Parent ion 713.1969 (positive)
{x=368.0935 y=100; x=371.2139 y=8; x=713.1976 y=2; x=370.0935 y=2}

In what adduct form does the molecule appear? [2M+Na]+. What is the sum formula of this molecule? C18H19NO4S. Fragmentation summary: 368.0935 C18H19NNaO4S+. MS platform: Bruker timsTOF Pro 2. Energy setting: 20 eV. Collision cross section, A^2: 241.6.
